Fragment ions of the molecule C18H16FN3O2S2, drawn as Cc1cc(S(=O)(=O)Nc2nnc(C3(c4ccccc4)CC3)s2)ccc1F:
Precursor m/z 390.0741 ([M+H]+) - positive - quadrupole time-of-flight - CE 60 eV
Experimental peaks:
High [over 30%] | 109.0457 [C7H6F+] / 115.0552 / 130.0658 / 143.0738 / 147.0273 [C6H8FOS+] / 174.0382
Mid [5 to 30%] | 83.0298 / 103.0549 / 117.0703 [C9H9+] / 127.0552 / 128.0625 / 129.0662 / 142.0658 / 148.0263 / 149.0429 / 157.0773 / 161.0428 / 173.0297 [C10H7NS+] / 176.0535 / 216.0602
